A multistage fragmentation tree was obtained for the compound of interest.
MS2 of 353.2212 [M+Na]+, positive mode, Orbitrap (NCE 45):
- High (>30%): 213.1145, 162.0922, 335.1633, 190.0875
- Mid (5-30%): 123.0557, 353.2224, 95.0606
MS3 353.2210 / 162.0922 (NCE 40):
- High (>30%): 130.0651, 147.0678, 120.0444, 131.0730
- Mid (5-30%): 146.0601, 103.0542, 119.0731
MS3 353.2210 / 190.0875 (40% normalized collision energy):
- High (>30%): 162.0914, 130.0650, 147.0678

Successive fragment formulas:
C20H30N2NaO2+, minus C10H18NNaO gives C10H12NO+
C20H30N2NaO2+, minus C9H18NNa gives C11H12NO2+
Question: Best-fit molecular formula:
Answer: C20H30N2O2
Question: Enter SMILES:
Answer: CC(C)(C)CC(=O)NCC(=O)N1CCCC1CCc1ccccc1
